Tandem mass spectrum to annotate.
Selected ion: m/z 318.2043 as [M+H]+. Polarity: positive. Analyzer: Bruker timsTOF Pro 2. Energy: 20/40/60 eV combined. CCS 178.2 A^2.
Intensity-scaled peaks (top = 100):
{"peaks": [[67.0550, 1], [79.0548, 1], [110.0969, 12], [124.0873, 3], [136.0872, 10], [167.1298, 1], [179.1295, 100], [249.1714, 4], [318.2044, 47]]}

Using [M+H]+, the arithmetic 318.2043 - 1.0073 gives 317.1970 Da for M.
At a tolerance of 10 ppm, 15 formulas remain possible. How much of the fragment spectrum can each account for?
C17H26F3NO +1.2 ppm, 100%
C15H23N7O +1.9 ppm, 100%
C19H27NO3 -6.5 ppm, 100%
Explained-intensity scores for C15H23N7O and C19H27NO3 are indistinguishable; the molecular formula is C15H23N7O (+1.9 ppm, RDBE 8).
The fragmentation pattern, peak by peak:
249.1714 C13H21N4O+, loss of C2H3N3
179.1295 C9H15N4+, loss of C6H9N3O
136.0872 C7H10N3+, loss of C8H14N4O
124.0873 C6H10N3+, loss of C9H14N4O
110.0969 C7H12N+, loss of C8H12N6O
Our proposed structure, n1c(C)cc(NC(=O)CN2CCCC(Cn3cncn3)C2)n1C, matches the formula C15H23N7O.
